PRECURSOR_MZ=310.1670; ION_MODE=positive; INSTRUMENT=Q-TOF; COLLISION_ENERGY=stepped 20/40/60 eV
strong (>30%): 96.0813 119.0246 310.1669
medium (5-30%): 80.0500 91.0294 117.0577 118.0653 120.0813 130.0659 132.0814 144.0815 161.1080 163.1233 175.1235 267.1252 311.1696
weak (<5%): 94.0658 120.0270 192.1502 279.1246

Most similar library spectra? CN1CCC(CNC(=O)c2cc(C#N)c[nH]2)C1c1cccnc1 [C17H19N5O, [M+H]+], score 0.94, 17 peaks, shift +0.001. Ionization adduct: [M+H]+. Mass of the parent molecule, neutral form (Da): 309.1590. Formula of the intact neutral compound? C17H19N5O. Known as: 5-cyano-N-{[(2R,3S)-1-methyl-2-(pyridin-3-yl)pyrrolidin-3-yl]methyl}-1H-pyrrole-3-carboxamide. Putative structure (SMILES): CN1CCC(CNC(=O)c2c[nH]c(C#N)c2)C1c1cccnc1.
